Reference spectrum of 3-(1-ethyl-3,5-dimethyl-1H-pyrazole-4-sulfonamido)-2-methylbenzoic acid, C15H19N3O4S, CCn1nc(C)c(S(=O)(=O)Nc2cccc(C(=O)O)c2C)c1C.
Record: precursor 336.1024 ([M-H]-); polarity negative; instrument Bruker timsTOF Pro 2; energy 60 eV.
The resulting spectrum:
# mass/charge;RelativeIntensity;Ion
77.966;0.10;NO2S-
94.054;0.08;C5H6N2-
95.062;0.31;C5H7N2-
105.059;0.04;C7H7N-
107.061;0.03;C6H7N2-
123.093;1.00;C7H11N2-
173.028;0.02;
174.034;0.12;C5H8N3O2S-
187.054;0.03;C7H11N2O2S-
202.066;0.17;
